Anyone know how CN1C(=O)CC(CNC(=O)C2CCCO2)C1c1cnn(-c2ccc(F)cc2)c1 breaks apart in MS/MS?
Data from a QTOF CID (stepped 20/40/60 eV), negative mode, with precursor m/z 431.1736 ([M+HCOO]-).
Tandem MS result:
161.0514 = 0.031 C9H6FN2- / 201.0837 = 0.103 C12H10FN2- / 213.0837 = 0.033 C13H10FN2- / 258.1046 = 0.304 C14H13FN3O- / 270.1042 = 0.119 / 385.1672 = 1.000 C20H22FN4O3- / 431.1719 = 0.047
